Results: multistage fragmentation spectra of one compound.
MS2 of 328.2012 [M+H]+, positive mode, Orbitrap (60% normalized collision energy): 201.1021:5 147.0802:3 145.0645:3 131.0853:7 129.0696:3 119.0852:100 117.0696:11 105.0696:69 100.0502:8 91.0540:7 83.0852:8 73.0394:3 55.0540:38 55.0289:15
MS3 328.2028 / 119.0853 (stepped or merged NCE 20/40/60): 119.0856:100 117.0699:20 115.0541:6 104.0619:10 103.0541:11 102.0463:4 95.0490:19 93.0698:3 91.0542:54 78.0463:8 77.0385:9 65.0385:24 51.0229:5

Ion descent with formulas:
C19H26N3O2+, minus C10H15N3O2 gives C9H11+
formula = C19H25N3O2
smiles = o1nc(CC(=O)NC2CCCCC2)nc1CCc1cccc(C)c1
name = N-cyclohexyl-2-{5-[2-(3-methylphenyl)ethyl]-1,2,4-oxadiazol-3-yl}acetamide
